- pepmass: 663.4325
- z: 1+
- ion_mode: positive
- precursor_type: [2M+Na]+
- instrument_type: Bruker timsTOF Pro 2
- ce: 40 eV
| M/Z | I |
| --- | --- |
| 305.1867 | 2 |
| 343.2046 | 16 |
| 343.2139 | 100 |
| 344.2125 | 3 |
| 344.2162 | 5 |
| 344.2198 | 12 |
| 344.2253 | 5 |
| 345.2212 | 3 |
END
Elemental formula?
C17H28N4O2
